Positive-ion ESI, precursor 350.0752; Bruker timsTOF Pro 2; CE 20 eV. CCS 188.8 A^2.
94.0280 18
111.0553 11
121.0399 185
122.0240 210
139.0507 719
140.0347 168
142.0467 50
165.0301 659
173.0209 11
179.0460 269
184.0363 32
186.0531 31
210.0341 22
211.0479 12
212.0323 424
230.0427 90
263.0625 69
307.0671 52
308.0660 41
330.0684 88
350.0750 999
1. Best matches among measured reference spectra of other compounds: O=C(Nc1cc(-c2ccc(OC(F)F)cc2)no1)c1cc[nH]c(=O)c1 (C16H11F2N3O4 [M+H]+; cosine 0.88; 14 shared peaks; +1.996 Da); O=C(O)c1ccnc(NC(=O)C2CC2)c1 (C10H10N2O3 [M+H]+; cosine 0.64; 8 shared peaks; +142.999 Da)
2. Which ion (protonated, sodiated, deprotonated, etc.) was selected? [M+H]+
3. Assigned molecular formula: C16H10F3N3O3
4. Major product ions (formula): 330.0684 C16H10F2N3O3+, 212.0323 C10H5F3NO+, 186.0531 C9H7F3N+, 184.0363 C9H5F3N+, 139.0507 C6H7N2O2+, 122.0240 C6H4NO2+, 121.0399 C6H5N2O+
5. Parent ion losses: FH (hydrogen fluoride) to 330.0684
6. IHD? 12
7. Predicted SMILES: O=C(Nc1cc(-c2ccc(C(F)(F)F)cc2)no1)c1cc[nH]c(=O)c1
